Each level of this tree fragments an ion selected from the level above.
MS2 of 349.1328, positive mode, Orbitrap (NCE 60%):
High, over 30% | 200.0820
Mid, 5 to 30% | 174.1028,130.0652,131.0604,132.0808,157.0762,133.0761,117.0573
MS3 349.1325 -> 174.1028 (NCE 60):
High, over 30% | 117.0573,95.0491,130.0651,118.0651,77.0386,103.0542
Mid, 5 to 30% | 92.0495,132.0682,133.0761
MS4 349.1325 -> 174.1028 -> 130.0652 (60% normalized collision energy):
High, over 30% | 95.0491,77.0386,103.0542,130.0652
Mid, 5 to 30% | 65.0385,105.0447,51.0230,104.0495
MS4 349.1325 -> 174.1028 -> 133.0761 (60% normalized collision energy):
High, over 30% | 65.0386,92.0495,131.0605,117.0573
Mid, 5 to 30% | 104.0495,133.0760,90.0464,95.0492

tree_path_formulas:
C16H21N4O3S+ -(C6H9NO3S)-> C10H12N3+ -(CH4N2)-> C9H8N+
C16H21N4O3S+ -(C6H9NO3S)-> C10H12N3+ -(C2H3N)-> C8H9N2+
1. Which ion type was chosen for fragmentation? [M+H]+
2. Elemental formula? C16H20N4O3S
3. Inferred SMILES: Cc1cc(NC(=O)NC2(C)CCS(=O)(=O)C2)nn1-c1ccccc1
